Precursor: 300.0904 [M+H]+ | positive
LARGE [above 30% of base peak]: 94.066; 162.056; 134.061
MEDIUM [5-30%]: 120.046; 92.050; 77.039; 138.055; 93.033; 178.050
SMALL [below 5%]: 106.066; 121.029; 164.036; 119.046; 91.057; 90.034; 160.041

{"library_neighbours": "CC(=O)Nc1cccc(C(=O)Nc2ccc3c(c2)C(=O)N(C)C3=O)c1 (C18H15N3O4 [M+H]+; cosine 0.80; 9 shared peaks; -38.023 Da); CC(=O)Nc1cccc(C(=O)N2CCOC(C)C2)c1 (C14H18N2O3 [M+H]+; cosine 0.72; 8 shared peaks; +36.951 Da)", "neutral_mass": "299.0827", "candidate_formulas": "C13H17NO5S (+1.3 ppm), C13H15ClFN3O2 (-1.9 ppm), C11H11F6N3 (-8.7 ppm); 39 CHNOPSFCl formulas within 10 ppm", "formula": "C13H17NO5S", "precursor_ion": "C13H18NO5S+", "smiles": "CC(C)(C)S(=O)(=O)CC(=O)Nc1cccc(C(=O)O)c1", "instrument": "Bruker timsTOF Pro 2", "collision_energy": "40 eV", "ccs": "173.3"}
